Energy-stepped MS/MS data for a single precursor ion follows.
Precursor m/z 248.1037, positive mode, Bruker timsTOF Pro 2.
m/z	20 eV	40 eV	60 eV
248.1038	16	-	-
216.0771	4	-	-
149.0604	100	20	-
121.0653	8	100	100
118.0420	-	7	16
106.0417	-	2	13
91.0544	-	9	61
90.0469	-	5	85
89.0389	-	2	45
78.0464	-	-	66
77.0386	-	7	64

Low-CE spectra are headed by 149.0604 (C9H9O2+); high-CE spectra are headed by 121.0653 (C8H9O+).
ADDUCT: [M+H]+
FRAGMENTS: 149.0604 C9H9O2+, 121.0653 C8H9O+, 91.0544 C7H7+, 90.0469 C7H6+, 89.0389 C7H5+, 78.0464 C6H6+, 77.0386 C6H5+
FORMULA: C12H13N3O3
SMILES: COC(=O)c1ccc(CNc2nnc(C)o2)cc1
